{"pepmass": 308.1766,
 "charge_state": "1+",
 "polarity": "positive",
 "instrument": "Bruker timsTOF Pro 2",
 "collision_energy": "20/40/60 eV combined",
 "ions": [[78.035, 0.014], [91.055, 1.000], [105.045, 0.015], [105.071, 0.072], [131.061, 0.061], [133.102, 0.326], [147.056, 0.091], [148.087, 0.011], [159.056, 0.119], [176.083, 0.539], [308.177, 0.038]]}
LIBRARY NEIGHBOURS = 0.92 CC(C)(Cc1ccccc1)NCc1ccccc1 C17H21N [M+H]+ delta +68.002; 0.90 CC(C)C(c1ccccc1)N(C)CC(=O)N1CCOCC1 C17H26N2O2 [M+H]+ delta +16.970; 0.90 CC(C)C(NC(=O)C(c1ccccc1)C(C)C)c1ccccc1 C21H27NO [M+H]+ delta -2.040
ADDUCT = [M+H]+
FORMULA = C19H21N3O
SMILES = CC(C)C(NCc1cc(=O)n2ccccc2n1)c1ccccc1
NAME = 2-{[(2-methyl-1-phenylpropyl)amino]methyl}-4H-pyrido[1,2-a]pyrimidin-4-one
